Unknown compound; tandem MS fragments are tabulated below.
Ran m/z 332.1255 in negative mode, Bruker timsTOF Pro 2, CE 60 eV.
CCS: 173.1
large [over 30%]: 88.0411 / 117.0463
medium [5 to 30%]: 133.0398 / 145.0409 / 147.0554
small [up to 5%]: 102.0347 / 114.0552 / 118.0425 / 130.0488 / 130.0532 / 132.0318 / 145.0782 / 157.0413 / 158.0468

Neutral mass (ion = [M-H]-): 332.1255 + 1.0073 = 333.1328 Da.
Entry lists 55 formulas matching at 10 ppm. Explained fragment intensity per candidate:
C16H19N3O5 +0.9 ppm, 99%
C14H24NO6P -4.0 ppm, 99%
C14H16FN7O2 -6.5 ppm, 100%
Parsimony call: C16H19N3O5 (+0.9 ppm, RDBE 9) beats C14H16FN7O2, which covers the fragments equally but needs more heteroatom kinds.
Major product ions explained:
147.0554 C8H7N2O-, loss of C8H11NO4
145.0409 C8H5N2O-, loss of C8H13NO4
133.0398 C7H5N2O-, loss of C9H13NO4
117.0463 C7H5N2-, loss of C9H13NO5
88.0411 C3H6NO2-, loss of C13H12N2O3
We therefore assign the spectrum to C1C(=O)Nc2ccccc2N1C(=O)C(C)OC(=O)C(C)NC(C)=O, a compound of formula C16H19N3O5.
Stereochemistry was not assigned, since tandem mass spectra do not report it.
